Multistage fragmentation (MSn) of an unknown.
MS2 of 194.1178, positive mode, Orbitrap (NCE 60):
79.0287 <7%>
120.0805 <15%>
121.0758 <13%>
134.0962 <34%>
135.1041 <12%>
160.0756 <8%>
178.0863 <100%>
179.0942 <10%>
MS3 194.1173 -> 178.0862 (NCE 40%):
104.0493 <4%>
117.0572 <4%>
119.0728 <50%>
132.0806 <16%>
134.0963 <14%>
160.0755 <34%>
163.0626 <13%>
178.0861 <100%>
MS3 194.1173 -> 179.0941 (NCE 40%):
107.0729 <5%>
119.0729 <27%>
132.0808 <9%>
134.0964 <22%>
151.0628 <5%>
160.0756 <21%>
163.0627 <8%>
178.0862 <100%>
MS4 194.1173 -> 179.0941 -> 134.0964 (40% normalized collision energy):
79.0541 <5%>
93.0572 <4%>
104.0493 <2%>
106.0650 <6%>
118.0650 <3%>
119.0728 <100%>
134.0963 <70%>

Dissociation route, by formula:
C11H16NO2+ -(CH4)-> C10H12NO2+
C11H16NO2+ -(CH3)-> C10H13NO2+ -(CHO2)-> C9H12N+
Question: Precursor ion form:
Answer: [M+H]+
Question: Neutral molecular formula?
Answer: C11H15NO2
Question: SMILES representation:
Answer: CCc1nc(C(C)C)ccc1C(=O)O
